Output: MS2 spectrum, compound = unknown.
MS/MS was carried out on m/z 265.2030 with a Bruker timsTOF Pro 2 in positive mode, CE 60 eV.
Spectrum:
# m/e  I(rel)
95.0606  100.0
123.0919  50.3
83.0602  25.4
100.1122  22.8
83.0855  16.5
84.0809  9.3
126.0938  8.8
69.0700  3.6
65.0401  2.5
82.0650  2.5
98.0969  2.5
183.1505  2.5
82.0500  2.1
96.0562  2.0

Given [M+H]+, one obtains M = 265.2030 - 1.0073 = 264.1957 Da.
6 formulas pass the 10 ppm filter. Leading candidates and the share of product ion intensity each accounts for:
C11H25FN4O2 -1.6 ppm, 23%
C14H24N4O +2.7 ppm, 96%
C12H29N2O2P -3.6 ppm, 22%
C7H21FN10 +8.5 ppm, 34%
Most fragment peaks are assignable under C14H24N4O, so it is kept (+2.7 ppm, RDBE 5).
Can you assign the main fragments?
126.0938 C7H12NO+, loss of C7H13N3
123.0919 C7H11N2+, loss of C7H14N2O
100.1122 C6H14N+, loss of C8H11N3O
95.0606 C5H7N2+, loss of C9H18N2O
84.0809 C5H10N+, loss of C9H15N3O
83.0855 C6H11+, loss of C8H14N4O
83.0602 C4H7N2+, loss of C10H18N2O
69.0700 C5H9+, loss of C9H16N4O
So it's CC1(C)CCN(C(=O)NCCCn2cc(C)cn2)C1, which fits C14H24N4O.
